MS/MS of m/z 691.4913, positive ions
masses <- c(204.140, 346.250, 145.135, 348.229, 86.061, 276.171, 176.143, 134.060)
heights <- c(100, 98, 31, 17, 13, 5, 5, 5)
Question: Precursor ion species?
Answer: [2M+H]+
Question: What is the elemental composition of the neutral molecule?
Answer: C20H31N3O2
Question: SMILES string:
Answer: CC(=O)NC1CCCN(C(=O)c2cccc(NC(C)C(C)C)c2C)C1
Question: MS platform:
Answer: Bruker timsTOF Pro 2
Question: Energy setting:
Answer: 20/40/60 eV combined
Question: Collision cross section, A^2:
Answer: 275.9
